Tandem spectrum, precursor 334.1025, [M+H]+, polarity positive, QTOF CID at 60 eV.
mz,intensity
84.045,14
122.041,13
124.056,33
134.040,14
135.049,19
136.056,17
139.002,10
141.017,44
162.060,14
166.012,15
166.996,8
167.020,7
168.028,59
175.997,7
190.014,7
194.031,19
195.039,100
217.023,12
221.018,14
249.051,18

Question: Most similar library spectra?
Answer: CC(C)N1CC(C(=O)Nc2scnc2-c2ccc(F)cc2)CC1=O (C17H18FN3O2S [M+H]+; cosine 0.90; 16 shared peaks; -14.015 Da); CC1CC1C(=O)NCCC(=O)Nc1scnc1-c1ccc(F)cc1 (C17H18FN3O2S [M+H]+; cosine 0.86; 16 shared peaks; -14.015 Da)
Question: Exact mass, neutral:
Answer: 333.0947
Question: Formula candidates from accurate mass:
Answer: C9H16FN9S2 (-0.6 ppm), C16H16FN3O2S (+1.5 ppm), C13H17F2N3O3S (-1.9 ppm), C14H18F2NO4P (+3.2 ppm); 69 CHNOPSFCl formulas within 10 ppm
Question: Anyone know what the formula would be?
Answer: C16H16FN3O2S
Question: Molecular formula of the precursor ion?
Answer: C16H17FN3O2S+
Question: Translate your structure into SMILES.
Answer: c1(F)ccc(-c2ncsc2NC(=O)C2CC(=O)N(CC)C2)cc1
